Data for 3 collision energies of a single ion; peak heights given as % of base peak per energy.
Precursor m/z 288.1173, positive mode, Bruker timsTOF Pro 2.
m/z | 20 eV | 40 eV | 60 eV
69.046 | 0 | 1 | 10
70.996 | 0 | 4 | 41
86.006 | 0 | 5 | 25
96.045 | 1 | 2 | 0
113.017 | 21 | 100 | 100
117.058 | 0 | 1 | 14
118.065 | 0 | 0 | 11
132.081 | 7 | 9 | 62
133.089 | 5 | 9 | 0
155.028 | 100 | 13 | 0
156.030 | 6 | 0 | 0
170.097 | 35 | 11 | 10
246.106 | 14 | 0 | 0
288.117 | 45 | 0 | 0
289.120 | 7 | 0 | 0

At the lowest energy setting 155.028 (C6H7N2OS+) is the base peak; at the highest, 113.017 (C4H5N2S+) is.
adduct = [M+H]+
fragments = 246.106 C13H16N3S+, 155.028 C6H7N2OS+, 132.081 C9H10N+, 118.065 C8H8N+, 117.058 C8H7N+, 113.017 C4H5N2S+, 86.006 C3H4NS+
formula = C15H17N3OS
smiles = CC(=O)Nc1nc(CN2CCCc3ccccc32)cs1
